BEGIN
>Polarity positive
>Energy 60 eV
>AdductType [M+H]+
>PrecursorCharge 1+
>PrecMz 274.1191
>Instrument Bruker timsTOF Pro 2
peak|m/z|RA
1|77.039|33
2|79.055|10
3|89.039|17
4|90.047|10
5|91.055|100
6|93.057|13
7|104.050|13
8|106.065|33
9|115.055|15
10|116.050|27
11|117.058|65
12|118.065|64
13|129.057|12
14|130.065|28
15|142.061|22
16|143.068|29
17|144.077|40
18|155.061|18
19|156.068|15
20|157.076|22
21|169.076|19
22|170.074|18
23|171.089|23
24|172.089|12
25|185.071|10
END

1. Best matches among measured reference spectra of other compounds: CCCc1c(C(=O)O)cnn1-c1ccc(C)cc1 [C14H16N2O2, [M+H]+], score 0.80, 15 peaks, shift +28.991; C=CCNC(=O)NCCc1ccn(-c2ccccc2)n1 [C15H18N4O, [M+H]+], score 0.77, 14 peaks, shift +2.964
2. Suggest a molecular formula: C14H15N3O3
3. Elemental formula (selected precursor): C14H16N3O3+
4. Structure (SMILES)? COCC(=O)Nc1ccc(Oc2ncccn2)cc1C
